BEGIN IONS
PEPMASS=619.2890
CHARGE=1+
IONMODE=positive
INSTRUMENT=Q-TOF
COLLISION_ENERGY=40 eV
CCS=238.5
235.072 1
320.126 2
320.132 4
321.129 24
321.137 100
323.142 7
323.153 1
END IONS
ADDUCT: [2M+Na]+
NEUTRAL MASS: 298.1493
FORMULA: C15H20F2N2O2
RDBE: 6
